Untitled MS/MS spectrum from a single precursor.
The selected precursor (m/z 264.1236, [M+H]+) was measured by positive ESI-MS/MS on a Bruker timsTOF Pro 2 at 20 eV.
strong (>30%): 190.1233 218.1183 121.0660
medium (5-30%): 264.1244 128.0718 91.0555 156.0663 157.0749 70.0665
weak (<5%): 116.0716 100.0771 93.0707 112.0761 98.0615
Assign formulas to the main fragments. 218.1183 C13H16NO2+, 190.1233 C12H16NO+, 157.0749 C7H11NO3+, 156.0663 C7H10NO3+, 128.0718 C6H10NO2+, 121.0660 C8H9O+, 91.0555 C7H7+, 70.0665 C4H8N+. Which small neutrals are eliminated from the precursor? CH2O2 (formic acid (or H2O + CO)) to 218.1183. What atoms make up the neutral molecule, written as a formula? C14H17NO4. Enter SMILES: Cc1ccccc1OCC(=O)N1CCCC1C(=O)O.
